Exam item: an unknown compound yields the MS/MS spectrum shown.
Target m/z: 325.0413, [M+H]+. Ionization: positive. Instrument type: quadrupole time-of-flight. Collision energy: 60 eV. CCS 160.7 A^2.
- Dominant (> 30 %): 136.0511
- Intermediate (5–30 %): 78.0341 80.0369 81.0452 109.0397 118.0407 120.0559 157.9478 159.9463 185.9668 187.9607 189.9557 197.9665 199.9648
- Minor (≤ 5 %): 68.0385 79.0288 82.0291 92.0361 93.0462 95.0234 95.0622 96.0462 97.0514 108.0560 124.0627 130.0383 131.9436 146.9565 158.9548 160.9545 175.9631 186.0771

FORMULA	C11H13BrN6O
SMILES	COC1CC(c2ncn[nH]2)N(c2ncncc2Br)C1
NAME	5-bromo-4-[(2S,4R)-4-methoxy-2-(1H-1,2,4-triazol-5-yl)pyrrolidin-1-yl]pyrimidine
